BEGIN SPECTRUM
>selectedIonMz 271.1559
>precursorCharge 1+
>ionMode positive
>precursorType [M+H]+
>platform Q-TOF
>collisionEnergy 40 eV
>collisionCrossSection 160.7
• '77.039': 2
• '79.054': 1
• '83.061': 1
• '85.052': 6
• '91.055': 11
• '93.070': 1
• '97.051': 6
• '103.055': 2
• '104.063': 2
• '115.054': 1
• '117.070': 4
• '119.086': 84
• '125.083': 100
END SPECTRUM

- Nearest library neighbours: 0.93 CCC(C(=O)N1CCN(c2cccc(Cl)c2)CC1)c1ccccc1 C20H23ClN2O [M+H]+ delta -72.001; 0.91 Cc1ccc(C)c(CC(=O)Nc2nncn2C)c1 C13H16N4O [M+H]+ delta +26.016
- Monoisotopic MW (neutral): 270.1481
- What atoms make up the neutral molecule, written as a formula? C15H18N4O
- Translate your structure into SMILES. Cc1ccc(C)c(CC(=O)Nc2nncn2C2CC2)c1
